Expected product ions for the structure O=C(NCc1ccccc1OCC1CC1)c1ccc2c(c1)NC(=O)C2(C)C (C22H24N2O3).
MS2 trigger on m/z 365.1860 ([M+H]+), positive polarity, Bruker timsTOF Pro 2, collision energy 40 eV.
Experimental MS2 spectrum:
77.0398 6
79.0551 4
91.0551 21
105.0707 15
107.0499 64
119.0497 27
133.0655 20
134.0972 20
146.0734 6
160.0767 13
161.0970 14
162.0922 47
174.0919 2
188.0713 100
205.0978 42
217.0976 9
